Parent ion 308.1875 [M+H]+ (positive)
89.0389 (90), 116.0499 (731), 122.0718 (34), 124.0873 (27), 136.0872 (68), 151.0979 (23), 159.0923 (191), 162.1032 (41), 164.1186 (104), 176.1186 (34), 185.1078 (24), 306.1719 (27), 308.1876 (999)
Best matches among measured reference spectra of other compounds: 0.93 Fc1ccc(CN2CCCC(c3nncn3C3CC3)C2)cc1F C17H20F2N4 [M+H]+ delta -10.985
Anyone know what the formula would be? C18H21N5
Give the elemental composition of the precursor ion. C18H22N5+
Assign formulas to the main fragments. 164.1186 C9H14N3+; 159.0923 C10H11N2+; 116.0499 C8H6N+
Compound: 3-{[3-(4-cyclopropyl-4H-1,2,4-triazol-3-yl)piperidin-1-yl]methyl}benzonitrile
Putative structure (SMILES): N#Cc1cccc(CN2CCCC(c3nncn3C3CC3)C2)c1
Instrument: Bruker timsTOF Pro 2
Which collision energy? 20/40/60 eV combined
Collision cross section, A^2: 177.5
